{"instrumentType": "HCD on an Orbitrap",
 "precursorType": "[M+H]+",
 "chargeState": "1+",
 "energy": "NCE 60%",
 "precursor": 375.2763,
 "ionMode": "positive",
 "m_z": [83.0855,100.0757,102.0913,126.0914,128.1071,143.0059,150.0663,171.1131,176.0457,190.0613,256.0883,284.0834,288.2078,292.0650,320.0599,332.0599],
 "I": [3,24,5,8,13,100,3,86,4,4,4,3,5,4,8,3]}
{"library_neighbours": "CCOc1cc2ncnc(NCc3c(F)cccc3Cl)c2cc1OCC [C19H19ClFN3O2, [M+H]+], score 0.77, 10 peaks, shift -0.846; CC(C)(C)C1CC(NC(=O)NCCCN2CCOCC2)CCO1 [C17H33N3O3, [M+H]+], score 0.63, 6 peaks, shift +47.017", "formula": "C21H34N4O2", "precursor_ion": "C21H35N4O2+", "fragments": "128.1071 C7H14NO+; 126.0914 C7H12NO+; 100.0757 C5H10NO+", "smiles": "CCCCC1CCC(c2nc(C#N)c(NCCCN3CCOCC3)o2)CC1"}
